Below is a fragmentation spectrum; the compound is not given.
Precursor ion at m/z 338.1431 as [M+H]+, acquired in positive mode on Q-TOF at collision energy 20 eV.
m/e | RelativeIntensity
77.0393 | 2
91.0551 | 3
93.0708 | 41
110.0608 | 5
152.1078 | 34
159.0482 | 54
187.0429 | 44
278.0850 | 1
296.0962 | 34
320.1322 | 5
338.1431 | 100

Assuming [M+H]+, what neutral mass results? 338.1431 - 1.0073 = 337.1358 Da.
Even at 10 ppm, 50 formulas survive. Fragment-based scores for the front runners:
C10H23N7O2S2 +1.1 ppm, 100%
C15H17F2N5O2 +2.4 ppm, 100%
C17H23NO4S +3.1 ppm, 100%
C18H16FN5O +5.7 ppm, 100%
C14H21F2NO6 +6.3 ppm, 100%
Candidates C17H23NO4S and C10H23N7O2S2 share identical fragment coverage; final call C17H23NO4S (+3.1 ppm, RDBE 7).
Fragment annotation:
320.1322 C17H22NO3S+, loss of water (H2O)
296.0962 C14H18NO4S+, loss of propene (C3H6)
187.0429 C8H11O3S+, loss of C9H13NO
159.0482 C7H11O2S+, loss of C10H13NO2
152.1078 C9H14NO+, loss of C8H10O3S
110.0608 C6H8NO+, loss of C11H16O3S
93.0708 C7H9+, loss of C10H15NO4S
91.0551 C7H7+, loss of C10H17NO4S
The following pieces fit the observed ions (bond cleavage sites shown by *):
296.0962 *Oc1ccc(NC(=O)C2CC23CCS(=O)(=O)CC3)cc1
187.0429 *C(=O)C1CC12CCS(=O)(=O)CC2
159.0482 *C1CC12CCS(=O)(=O)CC2
152.1078 *Nc1ccc(OC(C)C)cc1
Record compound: 6,6-dioxo-N-[4-(propan-2-yloxy)phenyl]-6lambda6-thiaspiro[2.5]octane-1-carboxamide [C17H23NO4S] O=C(Nc1ccc(OC(C)C)cc1)C1CC12CCS(=O)(=O)CC2
